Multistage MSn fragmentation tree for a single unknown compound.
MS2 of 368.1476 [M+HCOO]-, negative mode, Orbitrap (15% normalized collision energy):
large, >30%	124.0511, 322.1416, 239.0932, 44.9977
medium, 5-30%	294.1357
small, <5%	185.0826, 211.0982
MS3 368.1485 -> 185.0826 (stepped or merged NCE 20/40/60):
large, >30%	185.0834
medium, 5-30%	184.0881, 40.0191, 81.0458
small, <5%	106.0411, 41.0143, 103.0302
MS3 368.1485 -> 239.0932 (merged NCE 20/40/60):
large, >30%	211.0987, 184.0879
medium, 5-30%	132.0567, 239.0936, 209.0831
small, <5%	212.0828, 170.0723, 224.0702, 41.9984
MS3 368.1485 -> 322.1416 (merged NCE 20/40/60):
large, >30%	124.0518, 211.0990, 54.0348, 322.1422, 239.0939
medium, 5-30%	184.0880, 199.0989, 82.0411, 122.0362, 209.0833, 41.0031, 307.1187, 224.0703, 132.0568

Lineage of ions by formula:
C17H18N7O3- -(C7H9N3O3)-> C10H9N4-
C17H18N7O3- -(C4H7N3O2)-> C13H11N4O-
C17H18N7O3- -(CH2O2)-> C16H16N7O-
Q: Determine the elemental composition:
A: C16H17N7O
Q: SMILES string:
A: Cc1cc(N2CC(O)(c3cnnn3C)C2)nc(-c2ccccn2)n1
